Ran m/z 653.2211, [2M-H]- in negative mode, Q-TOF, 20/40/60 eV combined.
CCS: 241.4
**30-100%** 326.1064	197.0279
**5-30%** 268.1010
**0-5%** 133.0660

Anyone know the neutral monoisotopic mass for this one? 327.1140
Best-fit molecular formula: C15H21NO5S
Major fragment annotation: 326.1064 C15H20NO5S-, 268.1010 C13H18NO3S-, 197.0279 C9H9O3S-
Give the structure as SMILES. CCC(C)N(CC(=O)O)S(=O)(=O)c1ccc2c(c1)CC(C)O2
